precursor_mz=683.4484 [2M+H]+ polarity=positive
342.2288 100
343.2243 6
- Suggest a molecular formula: C19H27N5O
- What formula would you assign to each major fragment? 342.2288 C19H28N5O+
- Instrument: Bruker timsTOF Pro 2
- Collision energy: 40 eV
- Collision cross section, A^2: 294.2
